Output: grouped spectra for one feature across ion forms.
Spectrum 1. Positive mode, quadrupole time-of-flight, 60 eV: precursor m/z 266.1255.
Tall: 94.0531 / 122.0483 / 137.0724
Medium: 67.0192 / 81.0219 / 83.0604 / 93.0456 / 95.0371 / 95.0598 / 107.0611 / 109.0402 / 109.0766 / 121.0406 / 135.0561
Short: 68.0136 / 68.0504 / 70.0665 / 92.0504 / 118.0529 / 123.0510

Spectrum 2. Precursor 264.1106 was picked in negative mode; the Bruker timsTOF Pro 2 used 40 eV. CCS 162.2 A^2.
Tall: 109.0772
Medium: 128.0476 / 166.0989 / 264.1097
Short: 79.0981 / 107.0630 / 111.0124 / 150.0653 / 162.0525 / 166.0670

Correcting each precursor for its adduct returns 265.1182 from 266.1255 as [M+H]+; 265.1179 from 264.1106 as [M-H]-.
Question: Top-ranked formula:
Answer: C11H15N5O3
Question: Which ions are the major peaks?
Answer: from the [M+H]+ precursor, 137.0724 C7H9N2O+; 121.0406 C6H5N2O+; 109.0766 C6H9N2+; 94.0531 C5H6N2+; 93.0456 C5H5N2+
Question: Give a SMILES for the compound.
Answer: CCc1c(C(=O)N(C)Cc2noc(O)n2)cnn1C
